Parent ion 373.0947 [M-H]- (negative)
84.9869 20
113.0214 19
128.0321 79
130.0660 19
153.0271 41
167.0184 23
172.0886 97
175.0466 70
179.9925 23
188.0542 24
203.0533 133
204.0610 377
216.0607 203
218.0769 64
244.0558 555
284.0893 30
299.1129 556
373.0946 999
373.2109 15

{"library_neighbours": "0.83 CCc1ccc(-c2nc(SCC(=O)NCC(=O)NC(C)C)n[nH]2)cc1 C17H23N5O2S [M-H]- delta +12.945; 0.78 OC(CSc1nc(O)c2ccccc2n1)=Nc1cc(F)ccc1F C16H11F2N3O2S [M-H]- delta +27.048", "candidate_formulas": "C18H16F2N4OS (+1.8 ppm), C10H15ClF4N8O (+7.0 ppm), C17H15F5N2O2 (-9.1 ppm); 140 CHNOPSFCl formulas within 10 ppm", "formula": "C18H16F2N4OS", "precursor_ion": "C18H15F2N4OS-", "fragments": "244.0558 C12H10N3OS-, 172.0886 C10H10N3-, 128.0321 C6H4F2N-", "smiles": "CCc1ccc(-c2nnc(SCC(=O)Nc3ccc(F)c(F)c3)[nH]2)cc1", "name": "N-(3,4-difluorophenyl)-2-{[5-(4-ethylphenyl)-4H-1,2,4-triazol-3-yl]sulfanyl}acetamide", "instrument": "Bruker timsTOF Pro 2", "collision_energy": "20/40/60 eV combined", "ccs": "190.5"}
